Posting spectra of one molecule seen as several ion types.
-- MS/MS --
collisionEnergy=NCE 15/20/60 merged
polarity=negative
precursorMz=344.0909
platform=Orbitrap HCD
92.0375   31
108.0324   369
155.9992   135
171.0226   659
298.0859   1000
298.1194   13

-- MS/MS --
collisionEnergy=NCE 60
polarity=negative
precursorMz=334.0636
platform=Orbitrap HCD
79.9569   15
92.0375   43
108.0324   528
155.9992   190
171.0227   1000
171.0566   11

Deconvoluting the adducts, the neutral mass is 299.0927 from 344.0909 as [M+HCOO]-, 299.0942 from 334.0636 as [M+Cl]-.
formula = C12H17N3O4S
fragments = from the [M+HCOO]- precursor, 298.0859 C12H16N3O4S-, 171.0226 C6H7N2O2S-, 155.9992 C5H4N2O2S-, 108.0324 C5H4N2O-, 92.0375 C5H4N2-
smiles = CS(=O)(=O)c1ccc(NC(=O)NC2CCOCC2)cn1
